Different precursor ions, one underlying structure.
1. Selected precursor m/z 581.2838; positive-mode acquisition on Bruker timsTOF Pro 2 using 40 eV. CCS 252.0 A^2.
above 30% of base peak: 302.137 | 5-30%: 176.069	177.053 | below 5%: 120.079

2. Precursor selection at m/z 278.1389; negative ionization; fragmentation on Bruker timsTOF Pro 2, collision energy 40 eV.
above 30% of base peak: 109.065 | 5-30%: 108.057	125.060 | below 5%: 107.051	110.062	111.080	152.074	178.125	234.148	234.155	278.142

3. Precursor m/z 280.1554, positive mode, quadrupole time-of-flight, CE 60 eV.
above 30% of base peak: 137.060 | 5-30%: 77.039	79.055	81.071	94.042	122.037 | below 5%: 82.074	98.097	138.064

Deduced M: 279.1473 from 581.2838 as [2M+Na]+, 279.1462 from 278.1389 as [M-H]-, 279.1481 from 280.1554 as [M+H]+.
1. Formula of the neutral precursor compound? C15H21NO4
2. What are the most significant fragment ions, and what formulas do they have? from the [M-H]- precursor, 125.060 C7H9O2-; 109.065 C7H9O-; 108.057 C7H8O-
3. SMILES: C1(NC(=O)c2cc(C)c(CC)o2)(C(=O)O)CCCCC1
